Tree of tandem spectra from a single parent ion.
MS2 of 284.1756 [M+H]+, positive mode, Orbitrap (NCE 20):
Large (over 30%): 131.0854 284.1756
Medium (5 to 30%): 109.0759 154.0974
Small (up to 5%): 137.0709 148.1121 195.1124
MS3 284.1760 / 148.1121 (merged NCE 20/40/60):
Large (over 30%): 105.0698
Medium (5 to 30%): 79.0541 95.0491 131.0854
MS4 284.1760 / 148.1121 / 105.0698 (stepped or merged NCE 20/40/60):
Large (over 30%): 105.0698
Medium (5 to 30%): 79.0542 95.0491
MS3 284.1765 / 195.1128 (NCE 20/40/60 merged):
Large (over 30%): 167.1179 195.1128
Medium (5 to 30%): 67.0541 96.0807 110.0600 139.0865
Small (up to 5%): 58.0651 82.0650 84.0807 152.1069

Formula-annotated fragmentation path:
C17H22N3O+, minus C7H8N2O gives C10H14N+, minus C2H5N gives C8H9+
Neutral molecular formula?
C17H21N3O
Identify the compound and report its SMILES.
Cc1ccc2c(c1)CCC2NC(=O)Cc1c(C)n[nH]c1C
